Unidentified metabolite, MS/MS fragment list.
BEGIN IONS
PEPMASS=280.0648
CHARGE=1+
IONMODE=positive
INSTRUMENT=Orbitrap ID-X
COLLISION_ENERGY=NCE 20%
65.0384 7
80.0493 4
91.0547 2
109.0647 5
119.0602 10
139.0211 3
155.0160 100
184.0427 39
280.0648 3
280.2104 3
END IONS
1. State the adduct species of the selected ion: [M+H]+
2. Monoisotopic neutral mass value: 279.0565
3. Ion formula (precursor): C13H14NO4S+
4. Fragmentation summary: 184.0427 C8H10NO2S+, 155.0160 C7H7O2S+, 65.0384 C5H5+
5. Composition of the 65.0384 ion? C5H5+
6. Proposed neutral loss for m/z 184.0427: C5H4O2
7. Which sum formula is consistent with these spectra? C13H13NO4S
8. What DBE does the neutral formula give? 8
9. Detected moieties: sulfonamide, carbamate, benzene ring, alkyne
10. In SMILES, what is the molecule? c1cc(C)ccc1S(=O)(=O)N1CCC(C#C)OC1=O
